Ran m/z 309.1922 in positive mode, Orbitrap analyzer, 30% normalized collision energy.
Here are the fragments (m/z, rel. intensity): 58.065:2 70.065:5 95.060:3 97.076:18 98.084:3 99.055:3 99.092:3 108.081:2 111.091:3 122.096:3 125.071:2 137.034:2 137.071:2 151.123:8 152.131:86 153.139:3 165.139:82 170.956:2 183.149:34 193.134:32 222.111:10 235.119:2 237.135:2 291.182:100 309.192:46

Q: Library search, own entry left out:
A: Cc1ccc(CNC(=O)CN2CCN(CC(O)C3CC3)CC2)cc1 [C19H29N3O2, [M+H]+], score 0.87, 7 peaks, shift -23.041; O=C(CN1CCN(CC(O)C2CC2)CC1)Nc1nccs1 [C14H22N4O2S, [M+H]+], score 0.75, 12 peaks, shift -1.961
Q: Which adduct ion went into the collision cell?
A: [M+H]+
Q: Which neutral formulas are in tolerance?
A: C15H24N4O3 (+0.3 ppm), C15H32O2S2 (+1.8 ppm), C12H25FN4O4 (-3.4 ppm), C9H25N8O2P (+3.6 ppm); 7 CHNOPSFCl formulas within 5 ppm
Q: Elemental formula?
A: C15H24N4O3
Q: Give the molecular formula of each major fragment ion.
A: 291.182 C15H23N4O2+; 165.139 C10H17N2+; 152.131 C9H16N2+
Q: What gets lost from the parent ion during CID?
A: H2O (water) to 291.182
Q: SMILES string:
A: Cc1cc(NC(=O)CN2CCN(CC(O)C3CC3)CC2)no1
